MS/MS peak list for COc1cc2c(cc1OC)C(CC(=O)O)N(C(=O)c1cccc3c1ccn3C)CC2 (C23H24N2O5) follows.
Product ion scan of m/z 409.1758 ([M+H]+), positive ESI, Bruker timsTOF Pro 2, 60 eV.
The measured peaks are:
> 77.039[4] <C6H5+>
> 103.055[13] <C8H7+>
> 128.050[5] <C9H6N+>
> 130.066[100] <C9H8N+>
> 158.060[51] <C10H8NO+>
